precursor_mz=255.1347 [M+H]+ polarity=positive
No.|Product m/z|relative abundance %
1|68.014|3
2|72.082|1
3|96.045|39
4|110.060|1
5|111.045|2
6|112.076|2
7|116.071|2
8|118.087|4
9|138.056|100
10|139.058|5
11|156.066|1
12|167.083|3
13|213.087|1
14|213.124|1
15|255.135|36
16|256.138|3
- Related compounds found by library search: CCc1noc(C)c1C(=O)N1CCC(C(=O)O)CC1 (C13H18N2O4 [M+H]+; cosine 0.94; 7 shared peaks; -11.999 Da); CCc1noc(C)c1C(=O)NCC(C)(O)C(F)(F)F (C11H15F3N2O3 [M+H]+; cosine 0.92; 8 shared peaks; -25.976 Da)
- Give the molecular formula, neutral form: C12H18N2O4
- Molecular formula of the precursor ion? C12H19N2O4+
- Which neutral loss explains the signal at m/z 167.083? C4H8O2
- Molecule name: 2-[1-(3-ethyl-5-methyl-1,2-oxazol-4-yl)-N-propylformamido]acetic acid
- Structure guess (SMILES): CCCN(CC(=O)O)C(=O)c1c(CC)noc1C
- Instrument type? Bruker timsTOF Pro 2
- Which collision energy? 20 eV
- CCS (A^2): 156.7
